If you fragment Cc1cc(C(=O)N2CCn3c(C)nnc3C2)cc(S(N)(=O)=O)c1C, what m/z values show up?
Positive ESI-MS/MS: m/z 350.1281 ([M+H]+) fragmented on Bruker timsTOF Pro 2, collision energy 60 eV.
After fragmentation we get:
**s (> 30 %)** 103.0545 / 137.0826 / 166.0092 / 149.0060 / 119.0496 / 77.0387 / 131.0497
**m (5–30 %)** 91.0540 / 136.0759 / 138.0137 / 110.0717 / 195.0117 / 105.0698 / 139.0212 / 137.0600 / 93.0575 / 108.0811 / 109.0655 / 212.0381 / 96.0558
CCS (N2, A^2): 182.6
